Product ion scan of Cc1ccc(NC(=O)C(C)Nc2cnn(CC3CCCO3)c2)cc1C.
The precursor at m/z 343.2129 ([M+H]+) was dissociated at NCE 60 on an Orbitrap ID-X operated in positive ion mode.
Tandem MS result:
| peak_mz | Rel. Int. | ion |
| :-: | :-: | :-: |
| 43.0177 | 56 | C2H3O+ |
| 57.0697 | 20 | C4H9+ |
| 67.0539 | 40 | C5H7+ |
| 83.0600 | 24 | C4H7N2+ |
| 85.0645 | 35 | C5H9O+ |
| 110.0709 | 98 | C5H8N3+ |
| 194.1286 | 100 | C10H16N3O+ |
